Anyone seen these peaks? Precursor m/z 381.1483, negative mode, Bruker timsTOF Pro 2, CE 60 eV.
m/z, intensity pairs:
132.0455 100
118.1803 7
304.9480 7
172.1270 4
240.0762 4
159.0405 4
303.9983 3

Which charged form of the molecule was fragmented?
[M-H]-
What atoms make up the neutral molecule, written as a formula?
C19H19FN6O2
Q: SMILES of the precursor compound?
Cc1ccc(C(=O)NC(C)c2nnnn2C)cc1NC(=O)c1ccccc1F
